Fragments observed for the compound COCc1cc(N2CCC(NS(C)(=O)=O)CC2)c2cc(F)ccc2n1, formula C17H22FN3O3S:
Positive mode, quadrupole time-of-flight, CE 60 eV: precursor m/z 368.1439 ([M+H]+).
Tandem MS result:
[
133.0458:241
134.0409:225
147.0368:114
160.0566:486
176.0749:168
187.0667:171
193.0759:116
199.0704:210
200.0753:161
213.0827:1000
]
CCS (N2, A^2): 186.4
